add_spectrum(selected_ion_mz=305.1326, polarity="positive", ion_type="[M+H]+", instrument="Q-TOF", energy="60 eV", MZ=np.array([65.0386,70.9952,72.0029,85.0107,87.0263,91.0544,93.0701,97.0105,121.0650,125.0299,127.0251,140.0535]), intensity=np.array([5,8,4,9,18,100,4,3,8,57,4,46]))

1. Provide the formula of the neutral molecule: C16H20N2O2S
2. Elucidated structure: c1ccc(OC)c(CC(=O)NC(C)c2ncc(CC)s2)c1
3. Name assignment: N-[1-(5-ethyl-1,3-thiazol-2-yl)ethyl]-2-(2-methoxyphenyl)acetamide
